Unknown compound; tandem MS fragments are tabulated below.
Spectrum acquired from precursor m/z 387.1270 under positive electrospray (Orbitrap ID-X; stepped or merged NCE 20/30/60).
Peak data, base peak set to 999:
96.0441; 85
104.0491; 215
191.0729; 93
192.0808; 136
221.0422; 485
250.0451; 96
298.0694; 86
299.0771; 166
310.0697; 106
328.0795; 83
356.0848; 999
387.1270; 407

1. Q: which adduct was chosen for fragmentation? [M+H]+
2. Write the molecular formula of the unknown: C22H18N4OS
3. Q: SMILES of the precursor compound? CNC(=O)c1ccccc1Sc1ccc2c(C=Cc3ccccn3)n[nH]c2c1
4. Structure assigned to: Axitinib
